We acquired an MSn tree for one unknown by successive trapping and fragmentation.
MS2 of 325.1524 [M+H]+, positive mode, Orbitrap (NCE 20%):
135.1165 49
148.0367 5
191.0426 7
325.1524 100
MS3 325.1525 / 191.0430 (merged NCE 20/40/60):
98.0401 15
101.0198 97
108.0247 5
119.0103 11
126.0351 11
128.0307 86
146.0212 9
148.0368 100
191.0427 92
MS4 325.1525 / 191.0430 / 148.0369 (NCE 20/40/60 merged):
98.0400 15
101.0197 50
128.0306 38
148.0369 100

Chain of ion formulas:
C17H20F3N2O+, minus C10H14 gives C7H6F3N2O+, minus CHNO gives C6H5F3N+
What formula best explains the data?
C17H19F3N2O
Compound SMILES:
O=C(Nc1ccc(F)c(F)c1F)NC12CC3CC(CC(C3)C1)C2
